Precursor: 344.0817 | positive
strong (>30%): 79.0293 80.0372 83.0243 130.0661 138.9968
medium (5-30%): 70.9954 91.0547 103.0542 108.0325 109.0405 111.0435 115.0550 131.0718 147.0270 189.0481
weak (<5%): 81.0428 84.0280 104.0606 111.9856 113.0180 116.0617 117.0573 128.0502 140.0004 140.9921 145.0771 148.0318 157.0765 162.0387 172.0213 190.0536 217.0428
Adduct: [M+H]+
Formula: C15H13N5O3S
Fragments: 138.9968 C5H3N2OS+, 80.0372 C4H4N2+, 79.0293 C4H3N2+
Diagnostic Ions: 91.0547 = benzyl/tropylium
Groups: amide; nitro; benzene ring; pyrazole; thiazole
Smiles: Cn1ncc([N+](=O)[O-])c1C(=O)Nc1nc(Cc2ccccc2)cs1
Instrument: Bruker timsTOF Pro 2
Collision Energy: 60 eV
Ccs: 175.7
